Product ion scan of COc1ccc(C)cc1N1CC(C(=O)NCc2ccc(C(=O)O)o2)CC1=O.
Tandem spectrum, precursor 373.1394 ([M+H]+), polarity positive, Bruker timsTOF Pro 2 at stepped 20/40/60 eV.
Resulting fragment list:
strong (>30%): 134.061 [C8H8NO+] 135.069 [C8H9NO+] 150.092 [C9H12NO+] 373.140 [C19H21N2O6+]
medium (5-30%): 107.074 [C7H9N+] 125.024 [C6H5O3+] 355.129 [C19H19N2O5+]
weak (<5%): 122.098 [C8H12N+] 256.097
CCS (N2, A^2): 183.6
